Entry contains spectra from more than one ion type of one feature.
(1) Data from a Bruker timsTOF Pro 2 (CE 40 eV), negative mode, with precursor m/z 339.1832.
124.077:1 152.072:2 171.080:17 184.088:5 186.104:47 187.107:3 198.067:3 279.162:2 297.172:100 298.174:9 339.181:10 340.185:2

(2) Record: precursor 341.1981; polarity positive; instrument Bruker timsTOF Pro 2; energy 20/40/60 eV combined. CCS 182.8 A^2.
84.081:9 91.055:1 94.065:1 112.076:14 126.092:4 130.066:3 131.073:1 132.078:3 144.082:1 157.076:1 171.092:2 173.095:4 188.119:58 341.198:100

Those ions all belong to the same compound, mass 340.1905 from 339.1832 as [M-H]-; 340.1908 from 341.1981 as [M+H]+.
Candidate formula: C19H24N4O2. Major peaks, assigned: from the [M+H]+ precursor, 188.119 C11H14N3+; 126.092 C7H12NO+; 112.076 C6H10NO+; 84.081 C5H10N+. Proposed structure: CC(=O)N1CCC(C(=O)Nc2cc(-c3ccccc3C)nn2C)CC1.
